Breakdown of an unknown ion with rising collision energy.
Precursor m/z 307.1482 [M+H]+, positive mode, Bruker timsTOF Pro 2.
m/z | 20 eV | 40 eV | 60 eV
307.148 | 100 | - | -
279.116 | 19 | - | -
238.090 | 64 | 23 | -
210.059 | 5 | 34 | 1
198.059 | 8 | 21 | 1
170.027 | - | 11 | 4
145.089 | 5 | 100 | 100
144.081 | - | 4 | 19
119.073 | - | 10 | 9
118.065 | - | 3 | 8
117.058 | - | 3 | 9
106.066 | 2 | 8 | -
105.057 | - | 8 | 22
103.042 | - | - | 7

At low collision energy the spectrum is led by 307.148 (C16H23N2O2S+); at high energy, 145.089 (C10H11N+) takes over.
Assign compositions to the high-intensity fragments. 279.116 C14H19N2O2S+; 238.090 C12H16NO2S+; 210.059 C10H12NO2S+; 198.059 C9H12NO2S+; 170.027 C7H8NO2S+; 145.089 C10H11N+; 144.081 C10H10N+; 119.073 C8H9N+. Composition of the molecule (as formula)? C16H22N2O2S. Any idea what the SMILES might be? O=S(=O)(CC)c1ccc(N2CCC(N3CC=CC3)C2)cc1.
